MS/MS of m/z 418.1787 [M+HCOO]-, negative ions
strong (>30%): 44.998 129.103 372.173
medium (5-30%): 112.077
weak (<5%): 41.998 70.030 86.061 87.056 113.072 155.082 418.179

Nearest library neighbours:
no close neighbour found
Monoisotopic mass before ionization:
373.1802
Chemical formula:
C20H24FN3O3
Annotate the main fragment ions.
372.173 C20H23FN3O3-, 129.103 C6H13N2O-, 112.077 C6H10NO-
What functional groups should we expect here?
amide; urea; benzene ring; aryl fluoride
In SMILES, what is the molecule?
CCCNC(=O)C(C)NC(=O)NCc1cccc(Oc2ccccc2F)c1
Name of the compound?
2-[({[3-(2-fluorophenoxy)phenyl]methyl}carbamoyl)amino]-N-propylpropanamide
Which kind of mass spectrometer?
Orbitrap ID-X, MSn scans merged into one pseudo-MS2
Collision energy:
NCE 15/20/40/60 merged
